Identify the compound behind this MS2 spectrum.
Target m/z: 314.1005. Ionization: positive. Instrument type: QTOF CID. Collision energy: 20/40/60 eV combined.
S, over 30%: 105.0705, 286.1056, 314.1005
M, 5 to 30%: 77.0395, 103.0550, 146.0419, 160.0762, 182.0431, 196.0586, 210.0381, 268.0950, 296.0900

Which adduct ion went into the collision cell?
[M+H]+
Determine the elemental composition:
C15H14F3NO3
Which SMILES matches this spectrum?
O=C(C1Cc2ccccc21)N1CCC(C(=O)O)(C(F)(F)F)C1
